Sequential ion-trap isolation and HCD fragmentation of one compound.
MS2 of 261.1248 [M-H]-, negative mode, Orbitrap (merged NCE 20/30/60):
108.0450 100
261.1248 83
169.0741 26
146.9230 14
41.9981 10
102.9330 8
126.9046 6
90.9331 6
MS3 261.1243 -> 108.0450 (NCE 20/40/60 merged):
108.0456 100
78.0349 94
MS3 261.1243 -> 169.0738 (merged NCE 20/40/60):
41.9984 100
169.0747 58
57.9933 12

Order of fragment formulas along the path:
C14H17N2O3- -(C8H11NO2)-> C6H6NO-
C14H17N2O3- -(C6H6N)-> C8H11NO3-
Q: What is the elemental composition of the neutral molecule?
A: C14H18N2O3
Q: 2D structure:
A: O=C(NOCc1cccnc1)C12CCCC1OCC2
